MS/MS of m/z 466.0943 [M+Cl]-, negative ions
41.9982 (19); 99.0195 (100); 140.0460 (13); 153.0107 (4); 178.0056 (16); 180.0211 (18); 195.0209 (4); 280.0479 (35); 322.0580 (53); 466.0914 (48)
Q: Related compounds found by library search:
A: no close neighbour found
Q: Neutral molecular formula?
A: C21H22ClN3O5
Q: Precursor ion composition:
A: C21H22Cl2N3O5-
Q: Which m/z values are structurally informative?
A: 41.9982 = cyanate
Q: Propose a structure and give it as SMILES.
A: O=C1COc2ccc(Cl)cc2CN1CCNC(=O)CNC(=O)OCc1ccccc1
Q: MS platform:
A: Orbitrap ID-X, MSn scans merged into one pseudo-MS2
Q: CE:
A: stepped or merged NCE 15/20/40/60
